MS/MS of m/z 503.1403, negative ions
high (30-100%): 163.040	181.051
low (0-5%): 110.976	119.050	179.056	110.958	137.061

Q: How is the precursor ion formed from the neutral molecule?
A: [M-H]-
Q: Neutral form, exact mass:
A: 504.1479
Q: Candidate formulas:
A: C21H28O14 (-0.7 ppm), C18H20N10O8 (+2.0 ppm), C18H28F4N4O4S2 (-2.4 ppm), C33H25ClO3 (-3.3 ppm), C22H30Cl2F4O4 (+3.7 ppm); 239 CHNOPSFCl formulas within 5 ppm
Q: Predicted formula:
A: C21H28O14
Q: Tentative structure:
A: Cc1c2cc(c(C(=O)O)c1C)OC1OC(C(O)C(O)C1O)C(O)C(O)C1OC(O2)C(O)C(O)C1O
Q: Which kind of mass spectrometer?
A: Orbitrap ID-X
Q: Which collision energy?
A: NCE 30
